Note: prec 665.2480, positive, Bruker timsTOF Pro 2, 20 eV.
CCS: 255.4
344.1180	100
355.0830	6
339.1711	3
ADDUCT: [2M+Na]+
FORMULA: C16H17F2N3O2
